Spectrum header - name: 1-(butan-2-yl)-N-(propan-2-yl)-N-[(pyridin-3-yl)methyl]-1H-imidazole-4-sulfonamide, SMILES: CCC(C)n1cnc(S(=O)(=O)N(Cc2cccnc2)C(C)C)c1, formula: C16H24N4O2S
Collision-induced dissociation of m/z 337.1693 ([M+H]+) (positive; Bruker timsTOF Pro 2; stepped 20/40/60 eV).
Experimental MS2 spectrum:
# ProductMz,rel_int,annotation
65.0390,7,
92.0498,100,C6H6N+
160.0876,5,
216.1501,8,
239.0598,9,C9H11N4O2S+
281.1069,5,C12H17N4O2S+
295.1228,27,C13H19N4O2S+
337.1701,81,C16H25N4O2S+
Collision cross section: 183.1
